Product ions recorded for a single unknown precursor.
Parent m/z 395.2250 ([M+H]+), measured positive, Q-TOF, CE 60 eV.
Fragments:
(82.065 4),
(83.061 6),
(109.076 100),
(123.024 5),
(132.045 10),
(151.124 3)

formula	C23H27FN4O
smiles	Cc1c(C(C)NCc2cccc(NC(=O)c3ccc(F)cc3)c2)cnn1C(C)C
